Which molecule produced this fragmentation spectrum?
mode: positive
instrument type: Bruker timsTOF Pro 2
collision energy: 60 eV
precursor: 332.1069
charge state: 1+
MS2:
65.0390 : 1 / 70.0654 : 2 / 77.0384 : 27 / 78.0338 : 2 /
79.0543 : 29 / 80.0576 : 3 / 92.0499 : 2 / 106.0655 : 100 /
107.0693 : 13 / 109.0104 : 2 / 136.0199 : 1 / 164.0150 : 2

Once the [M+H]+ adduct is accounted for, M = 332.1069 - 1.0073 = 331.0996 Da.
Of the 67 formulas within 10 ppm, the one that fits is C16H17N3O3S (+1.7 ppm, RDBE 10).
MS2 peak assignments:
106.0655 C7H8N+, loss of C9H10N2O3S
77.0384 C6H5+, loss of C10H13N3O3S
Pieces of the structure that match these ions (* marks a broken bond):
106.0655 *c1ncc(C)cc1C
These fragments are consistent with 2-[1-(3,5-dimethylpyridine-2-carbonyl)pyrrolidin-2-yl]-1,3-thiazole-4-carboxylic acid, C16H17N3O3S (C(=O)(O)c1csc(C2CCCN2C(=O)c2ncc(C)cc2C)n1).
